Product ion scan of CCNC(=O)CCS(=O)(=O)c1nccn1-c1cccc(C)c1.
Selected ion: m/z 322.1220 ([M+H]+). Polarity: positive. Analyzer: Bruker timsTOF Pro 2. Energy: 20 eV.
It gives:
223.0542 (100), 205.0436 (50), 159.0923 (45), 322.1226 (10), 100.0761 (8), 277.0646 (5), 177.0490 (4), 146.0610 (3)
